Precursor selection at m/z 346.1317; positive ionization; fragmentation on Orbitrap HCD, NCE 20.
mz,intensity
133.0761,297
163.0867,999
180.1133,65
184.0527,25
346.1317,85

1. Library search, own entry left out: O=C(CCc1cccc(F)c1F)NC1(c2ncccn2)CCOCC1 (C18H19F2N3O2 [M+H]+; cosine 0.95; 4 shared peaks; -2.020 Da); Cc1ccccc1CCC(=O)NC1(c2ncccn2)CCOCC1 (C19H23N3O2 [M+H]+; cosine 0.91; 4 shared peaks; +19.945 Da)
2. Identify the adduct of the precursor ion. [M+H]+
3. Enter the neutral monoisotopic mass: 345.1244
4. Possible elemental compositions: C18H20ClN3O2 (+0.1 ppm), C13H23ClF3N3S (-2.6 ppm), C12H24FNO7S (-3.8 ppm); 28 CHNOPSFCl formulas within 5 ppm
5. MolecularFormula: C18H20ClN3O2
6. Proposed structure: O=C(CCc1cccc(Cl)c1)NC1(c2ncccn2)CCOCC1
